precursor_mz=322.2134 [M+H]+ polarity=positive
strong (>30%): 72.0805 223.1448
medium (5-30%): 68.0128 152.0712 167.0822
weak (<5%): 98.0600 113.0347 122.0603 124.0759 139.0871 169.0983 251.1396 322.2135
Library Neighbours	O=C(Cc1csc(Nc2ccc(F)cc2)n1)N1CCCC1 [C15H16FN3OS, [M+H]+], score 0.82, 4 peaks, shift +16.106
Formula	C17H27N3O3
Diagnostic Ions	72.0805 = valine immonium
Smiles	CCC(C)c1cc(C(=O)NC(C(=O)N2CCCC2)C(C)C)on1
Instrument	Bruker timsTOF Pro 2
Collision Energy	stepped 20/40/60 eV
Ccs	184.5
